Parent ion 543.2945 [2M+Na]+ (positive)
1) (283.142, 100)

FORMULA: C15H20N2O2
FRAGMENTS: 283.142 C15H20N2NaO2+
INSTRUMENT: Bruker timsTOF Pro 2
COLLISION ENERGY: stepped 20/40/60 eV
CCS: 226.4
